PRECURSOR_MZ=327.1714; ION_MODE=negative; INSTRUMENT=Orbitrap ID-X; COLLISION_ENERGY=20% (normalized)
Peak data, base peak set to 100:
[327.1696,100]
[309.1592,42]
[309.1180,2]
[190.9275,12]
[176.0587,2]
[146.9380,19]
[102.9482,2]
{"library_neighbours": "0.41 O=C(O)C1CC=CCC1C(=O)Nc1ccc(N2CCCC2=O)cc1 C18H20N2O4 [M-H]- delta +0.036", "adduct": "[M-H]-", "formula": "C19H24N2O3", "class": "Benzene and substituted derivatives / Benzoic acids and derivatives", "groups": "amide, phenol, alcohol, secondary amine, benzene ring", "smiles": "CC(CCc1ccccc1)NCC(O)c1ccc(O)c(C(N)=O)c1", "name": "labetalol"}
